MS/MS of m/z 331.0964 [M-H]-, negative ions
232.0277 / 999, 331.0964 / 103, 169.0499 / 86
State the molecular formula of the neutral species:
C13H20N2O6S
Assigned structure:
CCCCNC(=O)NS(=O)(=O)c1ccc(C(=O)OC(C)C)o1
MS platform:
Orbitrap ID-X
Collision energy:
NCE 30
